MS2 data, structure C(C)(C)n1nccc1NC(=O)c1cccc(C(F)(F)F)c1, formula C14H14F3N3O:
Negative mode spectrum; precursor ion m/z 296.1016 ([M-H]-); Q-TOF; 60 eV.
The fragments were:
[85.0077,3]
[105.0144,8]
[108.0209,100]
[145.0269,47]
Collision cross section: 165.4
